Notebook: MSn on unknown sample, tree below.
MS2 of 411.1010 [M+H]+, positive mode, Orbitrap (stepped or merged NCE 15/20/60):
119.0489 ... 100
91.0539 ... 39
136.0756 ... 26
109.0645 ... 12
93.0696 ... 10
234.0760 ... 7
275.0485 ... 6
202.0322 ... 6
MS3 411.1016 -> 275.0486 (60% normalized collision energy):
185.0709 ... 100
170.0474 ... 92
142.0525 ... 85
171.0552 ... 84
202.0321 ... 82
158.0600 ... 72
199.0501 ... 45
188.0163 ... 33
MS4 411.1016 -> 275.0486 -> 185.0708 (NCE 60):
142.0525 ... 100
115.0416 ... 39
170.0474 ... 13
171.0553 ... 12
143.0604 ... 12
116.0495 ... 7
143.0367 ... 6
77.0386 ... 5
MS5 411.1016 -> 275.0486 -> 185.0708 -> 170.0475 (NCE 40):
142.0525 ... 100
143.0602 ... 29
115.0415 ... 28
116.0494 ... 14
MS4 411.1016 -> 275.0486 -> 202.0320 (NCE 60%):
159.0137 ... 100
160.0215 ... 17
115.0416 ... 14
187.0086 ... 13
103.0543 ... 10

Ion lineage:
C21H19N2O5S+ -(C8H8O2)-> C13H11N2O3S+ -(C2H3NO2)-> C11H8NOS+
Formula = C21H18N2O5S
Smiles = COc1ccc(-c2ccc(C(=O)O)o2)c(NC(=S)NC(=O)c2ccccc2C)c1
